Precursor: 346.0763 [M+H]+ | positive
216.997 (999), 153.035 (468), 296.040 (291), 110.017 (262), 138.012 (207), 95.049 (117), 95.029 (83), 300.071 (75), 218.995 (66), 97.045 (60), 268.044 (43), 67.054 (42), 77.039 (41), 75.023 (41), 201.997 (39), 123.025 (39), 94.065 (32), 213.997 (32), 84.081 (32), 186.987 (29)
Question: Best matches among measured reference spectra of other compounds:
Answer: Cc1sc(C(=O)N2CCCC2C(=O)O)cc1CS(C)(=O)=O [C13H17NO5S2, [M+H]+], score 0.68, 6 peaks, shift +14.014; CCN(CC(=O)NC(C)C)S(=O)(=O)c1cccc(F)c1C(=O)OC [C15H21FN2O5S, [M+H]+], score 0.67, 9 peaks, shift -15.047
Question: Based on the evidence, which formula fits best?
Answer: C14H16FNO6S
Question: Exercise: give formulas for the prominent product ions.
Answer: 296.040 C13H11FNO4S+; 216.997 C8H6FO4S+; 153.035 C8H6FO2+
Question: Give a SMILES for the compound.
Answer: c1ccc(F)c(C(=O)OC)c1S(=O)(=O)N1CCCC1(C)C(=O)O
Question: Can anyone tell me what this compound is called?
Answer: 1-[3-fluoro-2-(methoxycarbonyl)benzenesulfonyl]-2-methylpyrrolidine-2-carboxylic acid
Question: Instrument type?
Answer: Bruker timsTOF Pro 2
Question: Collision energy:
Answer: stepped 20/40/60 eV
Question: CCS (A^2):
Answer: 164.4
